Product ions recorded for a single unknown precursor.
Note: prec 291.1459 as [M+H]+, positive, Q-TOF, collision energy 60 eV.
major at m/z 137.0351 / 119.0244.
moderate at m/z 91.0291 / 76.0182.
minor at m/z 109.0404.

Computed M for [M+H]+: 291.1459 - 1.0073 = 290.1386
Mass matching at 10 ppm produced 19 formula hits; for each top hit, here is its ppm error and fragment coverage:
C14H18N4O3 +2.5 ppm, 100%
C12H15FN8 -6.0 ppm, 80%
C8H19N8O2P +6.1 ppm, 39%
C14H18F4N2 -6.9 ppm, 80%
m/z 137.0351 -> C6H5N2O2+ (from C14H18N4O3); no match within C12H15FN8.
Fragment-based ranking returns C14H18N4O3; error = +2.5 ppm, RDBE = 8.
So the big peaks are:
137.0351 C6H5N2O2+, loss of C8H14N2O
119.0244 C6H3N2O+, loss of C8H16N2O2
91.0291 C5H3N2+, loss of C9H16N2O3
76.0182 C5H2N+, loss of C9H17N3O3
Compound: N(C)(C(=O)Nc1ccc(OCC)nc1)c1c(C)noc1C; Formula: C14H18N4O3
